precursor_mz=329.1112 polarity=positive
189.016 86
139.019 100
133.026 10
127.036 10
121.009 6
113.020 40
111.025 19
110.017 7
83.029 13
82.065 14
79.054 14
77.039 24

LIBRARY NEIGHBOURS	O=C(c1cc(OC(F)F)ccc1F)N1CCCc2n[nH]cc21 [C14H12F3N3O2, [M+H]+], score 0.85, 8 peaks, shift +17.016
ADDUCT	[M+H]+
FORMULA	C15H15F3N2O3
DIAGNOSTIC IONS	77.039 = phenyl
RDBE	8
SMILES	C1CC2CC(=O)NCC1N2C(=O)c1cc(OC(F)F)ccc1F
NAME	9-[5-(difluoromethoxy)-2-fluorobenzoyl]-3,9-diazabicyclo[4.2.1]nonan-4-one
INSTRUMENT	Bruker timsTOF Pro 2
COLLISION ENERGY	60 eV
CCS	169.8
